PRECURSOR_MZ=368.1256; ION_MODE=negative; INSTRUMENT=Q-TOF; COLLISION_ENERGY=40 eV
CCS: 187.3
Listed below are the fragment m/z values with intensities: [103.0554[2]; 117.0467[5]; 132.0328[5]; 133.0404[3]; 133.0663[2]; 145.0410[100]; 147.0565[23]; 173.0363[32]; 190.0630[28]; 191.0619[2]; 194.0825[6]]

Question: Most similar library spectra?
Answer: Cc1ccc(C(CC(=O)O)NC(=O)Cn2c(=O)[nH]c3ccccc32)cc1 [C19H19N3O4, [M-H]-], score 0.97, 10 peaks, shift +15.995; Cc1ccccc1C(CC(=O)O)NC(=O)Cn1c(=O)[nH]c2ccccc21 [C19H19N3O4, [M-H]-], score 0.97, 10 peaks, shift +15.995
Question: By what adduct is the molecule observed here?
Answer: [M-H]-
Question: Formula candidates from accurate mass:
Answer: C15H15F4N7 (+1.0 ppm), C19H19N3O5 (+1.1 ppm), C23H19N3S (+7.9 ppm), C11H22Cl2FN9 (-8.3 ppm); 95 CHNOPSFCl formulas within 10 ppm
Question: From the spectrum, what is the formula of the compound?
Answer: C19H19N3O5
Question: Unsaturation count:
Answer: 12
Question: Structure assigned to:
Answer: 3-(4-methoxyphenyl)-3-[2-(2-oxo-2,3-dihydro-1H-1,3-benzodiazol-1-yl)acetamido]propanoic acid
Question: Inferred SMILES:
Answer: COc1ccc(C(CC(=O)O)NC(=O)Cn2c(=O)[nH]c3ccccc32)cc1
